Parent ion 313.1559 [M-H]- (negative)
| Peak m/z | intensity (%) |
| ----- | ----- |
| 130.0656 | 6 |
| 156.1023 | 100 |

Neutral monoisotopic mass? 314.1630
Formula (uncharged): C18H22N2O3
Major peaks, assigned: 156.1023 C8H14NO2-, 130.0656 C9H8N-
SMILES: Cc1[nH]c2ccccc2c1C(=O)N1CCCC(CCC(=O)O)C1
MS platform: Orbitrap ID-X
Collision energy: NCE 60%
